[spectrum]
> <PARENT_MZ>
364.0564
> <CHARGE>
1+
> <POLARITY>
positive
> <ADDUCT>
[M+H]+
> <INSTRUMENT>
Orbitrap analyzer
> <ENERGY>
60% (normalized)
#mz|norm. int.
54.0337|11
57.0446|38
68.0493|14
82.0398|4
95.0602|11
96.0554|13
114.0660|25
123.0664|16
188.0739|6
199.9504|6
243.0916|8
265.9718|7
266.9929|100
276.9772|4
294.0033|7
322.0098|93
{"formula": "C15H15BrFN5", "smiles": "Cc1nc(-c2cnc(-c3ccc(Br)cc3F)[nH]2)n(C(C)C)n1"}
